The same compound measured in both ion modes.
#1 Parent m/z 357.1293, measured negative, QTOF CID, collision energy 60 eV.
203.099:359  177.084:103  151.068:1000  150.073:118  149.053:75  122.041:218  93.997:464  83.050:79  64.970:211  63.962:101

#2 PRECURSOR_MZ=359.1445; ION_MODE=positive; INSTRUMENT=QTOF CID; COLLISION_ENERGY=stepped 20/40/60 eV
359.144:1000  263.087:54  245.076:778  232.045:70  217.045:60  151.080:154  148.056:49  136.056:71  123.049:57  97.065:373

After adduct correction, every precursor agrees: 358.1366 from 357.1293 as [M-H]-; 358.1372 from 359.1445 as [M+H]+.
{"formula": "C16H23FN2O4S", "fragments": "from the [M-H]- precursor, 150.073 C9H9FN-, 122.041 C7H5FN-, 93.997 CH4NO2S-, 64.970 HO2S-, 63.962 O2S-", "smiles": "C1CC2(CCO1)CN(c1ccc(S(=O)(=O)NC)cc1F)CC(C)O2"}
